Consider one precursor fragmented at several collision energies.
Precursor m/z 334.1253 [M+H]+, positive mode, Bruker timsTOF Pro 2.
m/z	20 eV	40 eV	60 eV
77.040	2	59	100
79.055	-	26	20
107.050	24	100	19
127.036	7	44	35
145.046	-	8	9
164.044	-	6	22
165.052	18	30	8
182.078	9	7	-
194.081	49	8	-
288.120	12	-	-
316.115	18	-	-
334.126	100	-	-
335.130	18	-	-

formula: C18H17F2NO3
name: 1-[2-(3,4-difluorophenyl)-4-hydroxypyrrolidin-1-yl]-2-phenoxyethan-1-one
smiles: O=C(COc1ccccc1)N1CC(O)CC1c1ccc(F)c(F)c1
